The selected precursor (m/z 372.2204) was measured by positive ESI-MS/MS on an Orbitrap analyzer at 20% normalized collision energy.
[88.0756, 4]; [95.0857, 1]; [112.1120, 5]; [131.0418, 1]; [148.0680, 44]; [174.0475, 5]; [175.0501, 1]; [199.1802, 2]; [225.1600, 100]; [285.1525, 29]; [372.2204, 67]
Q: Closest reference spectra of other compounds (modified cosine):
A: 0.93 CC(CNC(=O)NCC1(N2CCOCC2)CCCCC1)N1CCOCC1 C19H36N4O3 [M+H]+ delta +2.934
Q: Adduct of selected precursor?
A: [M+H]+
Q: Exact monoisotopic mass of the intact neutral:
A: 371.2133
Q: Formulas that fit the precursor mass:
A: C17H27F2N5O2 (-0.4 ppm), C12H33N7O2S2 (-1.6 ppm), C12H28ClF2N9 (+1.9 ppm), C14H34ClN5O2S (+2.6 ppm), C12H30FN7O3S (+4.4 ppm); 20 CHNOPSFCl formulas within 5 ppm
Q: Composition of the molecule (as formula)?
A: C17H27F2N5O2
Q: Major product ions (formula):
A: 285.1525 C13H19F2N4O+; 225.1600 C12H21N2O2+; 174.0475 C6H6F2N3O+; 148.0680 C5H8F2N3+; 112.1120 C7H14N+; 88.0756 C4H10NO+
Q: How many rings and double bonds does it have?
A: 6
Q: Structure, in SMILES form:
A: O=C(NCc1nccn1C(F)F)NCC1(N2CCOCC2)CCCCC1
